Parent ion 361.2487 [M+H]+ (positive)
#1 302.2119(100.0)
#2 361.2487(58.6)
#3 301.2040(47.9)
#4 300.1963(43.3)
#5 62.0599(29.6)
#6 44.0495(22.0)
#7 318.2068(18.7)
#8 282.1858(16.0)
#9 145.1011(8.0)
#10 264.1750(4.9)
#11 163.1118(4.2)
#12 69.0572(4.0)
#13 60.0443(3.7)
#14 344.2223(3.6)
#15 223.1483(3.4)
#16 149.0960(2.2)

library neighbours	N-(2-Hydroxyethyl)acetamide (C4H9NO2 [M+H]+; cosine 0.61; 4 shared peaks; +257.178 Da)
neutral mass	360.2413
formula	C21H32N2O3
fragments	302.2119 C19H28NO2+; 301.2040 C19H27NO2+; 300.1963 C19H26NO2+; 62.0599 C2H8NO+; 44.0495 C2H6N+
smiles	CC12CCC3C(CC(=O)C4CC(=NOCCN)CCC43C)C1CCC2=O
name	Istaroxime
instrument	Orbitrap ID-X
collision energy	20% (normalized)
